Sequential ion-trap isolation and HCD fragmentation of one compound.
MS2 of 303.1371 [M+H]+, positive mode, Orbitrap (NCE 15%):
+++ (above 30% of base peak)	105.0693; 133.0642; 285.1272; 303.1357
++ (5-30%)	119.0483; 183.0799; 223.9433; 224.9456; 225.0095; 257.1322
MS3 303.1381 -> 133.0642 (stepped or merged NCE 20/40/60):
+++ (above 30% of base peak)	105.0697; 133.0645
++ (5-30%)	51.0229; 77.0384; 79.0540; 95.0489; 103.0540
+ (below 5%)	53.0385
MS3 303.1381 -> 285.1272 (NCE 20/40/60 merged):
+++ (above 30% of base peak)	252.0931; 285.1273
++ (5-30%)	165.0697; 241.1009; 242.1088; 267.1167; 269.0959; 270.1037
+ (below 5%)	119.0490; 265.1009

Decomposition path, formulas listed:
C21H19O2+ -(C12H10O)-> C9H9O+
C21H19O2+ -(H2O)-> C21H17O+
Proposed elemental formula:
C21H18O2
Identify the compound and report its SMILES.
Cc1ccc(C(=O)COc2ccccc2-c2ccccc2)cc1
